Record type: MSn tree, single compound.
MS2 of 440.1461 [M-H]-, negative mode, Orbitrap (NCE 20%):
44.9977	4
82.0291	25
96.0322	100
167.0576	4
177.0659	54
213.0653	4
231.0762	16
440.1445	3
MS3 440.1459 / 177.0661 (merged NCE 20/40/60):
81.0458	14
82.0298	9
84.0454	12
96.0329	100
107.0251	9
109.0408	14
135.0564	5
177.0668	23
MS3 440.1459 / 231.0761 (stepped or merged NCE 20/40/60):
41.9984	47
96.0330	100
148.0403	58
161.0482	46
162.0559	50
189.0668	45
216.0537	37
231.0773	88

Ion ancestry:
C22H22N3O7-, minus C13H13NO5 gives C9H9N2O2-
C22H22N3O7-, minus C10H11NO4 gives C12H11N2O3-
FORMULA	C22H23N3O7
SMILES	COc1cc(NC(=O)C2C3C=CC4(CN(c5cc(C)on5)C(=O)C24)O3)cc(OC)c1OC
